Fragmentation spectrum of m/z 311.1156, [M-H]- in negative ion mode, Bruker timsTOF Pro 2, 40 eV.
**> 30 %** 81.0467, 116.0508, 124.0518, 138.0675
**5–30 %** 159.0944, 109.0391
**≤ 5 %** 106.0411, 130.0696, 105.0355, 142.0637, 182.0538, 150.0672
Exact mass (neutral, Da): 312.1222
Elemental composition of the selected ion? C16H15N4O3-
Annotated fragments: 109.0391 C5H5N2O-, 106.0411 C5H4N3-
What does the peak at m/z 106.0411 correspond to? C5H4N3-
The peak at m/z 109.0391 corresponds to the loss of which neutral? C11H10N2O2
Formula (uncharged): C16H16N4O3
IHD? 11
Annotated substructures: carboxylic acid; amide; benzene ring; indole; pyrazole
Which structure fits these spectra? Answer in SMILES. Cc1cc(C(=O)NC(Cc2c[nH]c3ccccc23)C(=O)O)n[nH]1
